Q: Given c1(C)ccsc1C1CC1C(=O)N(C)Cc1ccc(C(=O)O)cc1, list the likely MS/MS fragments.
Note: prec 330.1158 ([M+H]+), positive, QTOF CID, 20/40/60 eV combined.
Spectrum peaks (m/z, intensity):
107.050: 100 (C7H7O+) | 135.045: 89 (C8H7O2+) | 330.117: 83 (C18H20NO3S+) | 165.038: 35 (C9H9OS+) | 137.042: 23 (C8H9S+) | 77.039: 18 (C6H5+) | 195.072: 13 (C10H13NOS+) | 232.097: 7 (C13H14NO3+) | 97.011: 6 (C5H5S+) | 103.055: 5 (C8H7+) | 164.029: 5 (C9H8OS+) | 150.014: 5 (C8H6OS+) | 79.054: 5 (C6H7+)
Ion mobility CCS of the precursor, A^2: 178.7
